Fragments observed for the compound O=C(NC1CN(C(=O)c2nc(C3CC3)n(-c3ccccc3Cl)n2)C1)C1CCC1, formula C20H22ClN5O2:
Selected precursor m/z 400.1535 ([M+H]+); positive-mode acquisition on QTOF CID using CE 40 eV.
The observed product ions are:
151.0062:4 246.0431:100 263.0703:6 264.0549:15 300.1018:12 301.0986:3 319.0955:4
